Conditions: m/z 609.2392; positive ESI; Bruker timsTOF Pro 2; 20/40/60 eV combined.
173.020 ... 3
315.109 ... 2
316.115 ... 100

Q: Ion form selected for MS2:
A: [2M+Na]+
Q: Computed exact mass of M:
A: 293.1263
Q: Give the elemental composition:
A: C15H19NO5
Q: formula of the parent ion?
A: C30H38N2NaO10+
Q: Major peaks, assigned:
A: 316.115 C15H19NNaO5+; 173.020 C8H6NaO3+
Q: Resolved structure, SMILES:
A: COc1ccc(O)c(C(=O)N2CCC(CC(=O)O)CC2)c1
Q: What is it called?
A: 2-[1-(2-hydroxy-5-methoxybenzoyl)piperidin-4-yl]acetic acid
